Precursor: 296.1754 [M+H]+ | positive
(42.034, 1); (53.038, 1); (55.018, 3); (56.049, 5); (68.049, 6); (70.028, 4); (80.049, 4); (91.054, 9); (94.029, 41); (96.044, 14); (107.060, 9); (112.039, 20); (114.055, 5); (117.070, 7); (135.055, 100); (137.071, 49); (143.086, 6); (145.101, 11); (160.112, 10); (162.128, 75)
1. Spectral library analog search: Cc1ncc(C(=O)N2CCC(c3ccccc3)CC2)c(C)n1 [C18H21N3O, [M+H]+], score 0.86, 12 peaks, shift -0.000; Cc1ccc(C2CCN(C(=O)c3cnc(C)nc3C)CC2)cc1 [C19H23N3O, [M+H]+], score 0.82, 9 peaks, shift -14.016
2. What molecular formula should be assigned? C18H21N3O
3. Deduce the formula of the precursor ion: C18H22N3O+
4. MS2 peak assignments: 162.128 C11H16N+, 137.071 C7H9N2O+, 135.055 C7H7N2O+
5. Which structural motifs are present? amide, benzene ring, pyrrolidine, pyrimidine
6. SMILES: Cc1ncc(C(=O)N2CCC(Cc3ccccc3)C2)c(C)n1
7. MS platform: Orbitrap ID-X
8. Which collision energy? NCE 45
